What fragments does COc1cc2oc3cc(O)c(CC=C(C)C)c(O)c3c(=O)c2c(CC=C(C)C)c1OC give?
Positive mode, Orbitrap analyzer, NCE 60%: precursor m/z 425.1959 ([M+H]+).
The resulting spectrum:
ABUNDANT, 30-100%	298.0473 [C16H10O6+]	313.0710 [C17H13O6+]
LESS ABUNDANT, 5-30%	242.0574 [C14H10O4+]	257.0811 [C15H13O4+]	269.0447 [C15H9O5+]	270.0525 [C15H10O5+]	285.0759 [C16H13O5+]	297.0396 [C16H9O6+]	299.0551 [C16H11O6+]	307.0605	311.0554 [C17H11O6+]	321.0758 [C19H13O5+]	336.0993 [C20H16O5+]	351.1226 [C21H19O5+]
LOW ABUNDANCE, 0-5%	241.0497 [C14H9O4+]	369.1325 [C21H21O6+]
